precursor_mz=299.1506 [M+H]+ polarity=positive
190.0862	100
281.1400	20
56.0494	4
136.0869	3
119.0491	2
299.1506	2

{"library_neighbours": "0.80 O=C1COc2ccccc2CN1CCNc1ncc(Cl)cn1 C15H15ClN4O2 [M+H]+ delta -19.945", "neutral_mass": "298.1430", "formula": "C16H18N4O2", "fragments": "281.1400 C16H17N4O+, 190.0862 C11H12NO2+, 56.0494 C3H6N+", "groups": "lactam, benzene ring, pyrimidine", "smiles": "Cc1cnc(NCCN2Cc3ccccc3OCC2=O)nc1", "instrument": "Orbitrap ID-X", "collision_energy": "NCE 30%"}
